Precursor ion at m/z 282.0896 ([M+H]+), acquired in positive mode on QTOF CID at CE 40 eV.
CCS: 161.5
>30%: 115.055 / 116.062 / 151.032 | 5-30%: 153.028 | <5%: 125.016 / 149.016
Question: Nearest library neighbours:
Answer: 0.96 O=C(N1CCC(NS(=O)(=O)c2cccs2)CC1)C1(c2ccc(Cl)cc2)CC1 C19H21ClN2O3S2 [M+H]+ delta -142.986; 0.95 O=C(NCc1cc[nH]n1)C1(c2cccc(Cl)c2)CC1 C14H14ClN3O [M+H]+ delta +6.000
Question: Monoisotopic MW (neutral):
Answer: 281.0819
Question: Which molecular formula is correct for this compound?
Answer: C14H16ClNO3
Question: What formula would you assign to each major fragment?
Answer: 151.032 C9H8Cl+, 116.062 C9H8+, 115.055 C9H7+
Question: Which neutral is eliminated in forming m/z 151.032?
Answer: C5H9NO3
Question: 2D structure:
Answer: CCN(CC(=O)O)C(=O)C1(c2cccc(Cl)c2)CC1
